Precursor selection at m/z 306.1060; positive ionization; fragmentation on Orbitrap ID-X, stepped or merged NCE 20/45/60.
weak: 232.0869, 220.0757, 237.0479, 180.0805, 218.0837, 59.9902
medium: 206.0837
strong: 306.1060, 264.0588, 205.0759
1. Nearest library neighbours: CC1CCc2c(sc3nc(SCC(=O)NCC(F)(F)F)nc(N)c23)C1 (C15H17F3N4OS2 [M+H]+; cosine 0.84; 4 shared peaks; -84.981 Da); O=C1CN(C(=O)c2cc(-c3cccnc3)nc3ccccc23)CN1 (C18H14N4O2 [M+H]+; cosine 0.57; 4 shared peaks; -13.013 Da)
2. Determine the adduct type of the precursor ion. [M+H]+
3. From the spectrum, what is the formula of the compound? C18H15N3S
4. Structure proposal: CCCSc1nnc2c3ccccc3c3ccccc3c2n1
